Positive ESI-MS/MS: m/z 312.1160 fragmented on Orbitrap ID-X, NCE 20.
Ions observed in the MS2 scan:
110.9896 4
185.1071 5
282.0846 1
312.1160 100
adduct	[M+H]+
candidate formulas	C15H19FNO3P (+0.2 ppm), C6H17ClF3N7O2 (+0.9 ppm), C17H17N3OS (-1.6 ppm), C18H18NO2P (+3.9 ppm); 19 CHNOPSFCl formulas within 5 ppm
formula	C17H17N3OS
precursor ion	C17H18N3OS+
fragments	185.1071 C12H13N2+; 110.9896 C5H3OS+
rdbe	11
smiles	Cn1nccc1-c1ccc(CCNC(=O)c2ccsc2)cc1
name	N-{2-[4-(1-methyl-1H-pyrazol-5-yl)phenyl]ethyl}thiophene-3-carboxamide
